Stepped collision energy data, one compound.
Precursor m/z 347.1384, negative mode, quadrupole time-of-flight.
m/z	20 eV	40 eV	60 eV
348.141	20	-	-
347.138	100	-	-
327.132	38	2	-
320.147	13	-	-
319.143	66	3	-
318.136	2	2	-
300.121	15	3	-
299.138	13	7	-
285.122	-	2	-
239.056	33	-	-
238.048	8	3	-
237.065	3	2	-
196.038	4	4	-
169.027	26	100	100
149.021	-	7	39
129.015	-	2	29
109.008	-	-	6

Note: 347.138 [C19H18F3N2O-] is the top peak at low CE, replaced by 169.027 [C9H4F3-] once the energy is high.
{"adduct": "[M-H]-", "fragments": "327.132 C19H17F2N2O-, 319.143 C18H18F3N2-, 300.121 C18H16F2NO-, 239.056 C12H8F3NO-, 169.027 C9H4F3-, 149.021 C9H3F2-, 129.015 C9H2F-", "formula": "C19H19F3N2O", "name": "2-(1-cyanocyclohexyl)-N-{3-[4-(trifluoromethyl)phenyl]prop-2-yn-1-yl}acetamide", "smiles": "C(#Cc1ccc(C(F)(F)F)cc1)CNC(=O)CC1(C#N)CCCCC1"}
